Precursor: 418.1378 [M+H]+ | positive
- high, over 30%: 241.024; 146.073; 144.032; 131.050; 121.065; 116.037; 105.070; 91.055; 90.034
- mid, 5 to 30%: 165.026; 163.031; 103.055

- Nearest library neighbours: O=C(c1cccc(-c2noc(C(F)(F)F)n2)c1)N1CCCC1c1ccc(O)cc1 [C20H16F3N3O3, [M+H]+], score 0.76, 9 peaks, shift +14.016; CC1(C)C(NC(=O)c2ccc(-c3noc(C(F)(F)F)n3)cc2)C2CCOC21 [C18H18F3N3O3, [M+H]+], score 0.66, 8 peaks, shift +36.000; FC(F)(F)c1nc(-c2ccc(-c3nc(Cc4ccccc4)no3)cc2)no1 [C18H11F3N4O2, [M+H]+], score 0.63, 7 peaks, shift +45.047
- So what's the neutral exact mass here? 417.1300
- MolecularFormula: C21H18F3N3O3
- What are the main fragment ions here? 241.024 C10H4F3N2O2+, 144.032 C8H4N2O+, 91.055 C7H7+
- Compound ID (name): N-{[1-(2-methoxyphenyl)cyclopropyl]methyl}-3-[5-(trifluoromethyl)-1,2,4-oxadiazol-3-yl]benzamide
- 2D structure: FC(F)(F)c1nc(-c2cccc(C(=O)NCC3(c4ccccc4OC)CC3)c2)no1
- Which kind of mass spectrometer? Bruker timsTOF Pro 2
- Energy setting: 60 eV
- CCS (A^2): 196.1
